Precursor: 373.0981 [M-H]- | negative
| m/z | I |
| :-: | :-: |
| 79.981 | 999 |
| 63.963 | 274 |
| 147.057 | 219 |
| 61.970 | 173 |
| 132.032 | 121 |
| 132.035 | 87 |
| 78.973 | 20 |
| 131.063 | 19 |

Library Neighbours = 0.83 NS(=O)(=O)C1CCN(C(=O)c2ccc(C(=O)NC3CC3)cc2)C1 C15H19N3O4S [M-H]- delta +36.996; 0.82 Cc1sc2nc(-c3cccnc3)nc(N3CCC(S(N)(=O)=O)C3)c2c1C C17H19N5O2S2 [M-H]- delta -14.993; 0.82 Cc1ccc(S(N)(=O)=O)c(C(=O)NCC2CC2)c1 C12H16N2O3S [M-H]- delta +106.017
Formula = C17H18N4O4S
Fragments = 147.057 C8H7N2O-, 79.981 H2NO2S-, 63.963 O2S-, 61.970 NOS-
Smiles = Cn1c(=O)n(CC(=O)Nc2ccc(CS(N)(=O)=O)cc2)c2ccccc21
Instrument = Bruker timsTOF Pro 2
Collision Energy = 60 eV
Ccs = 193.5
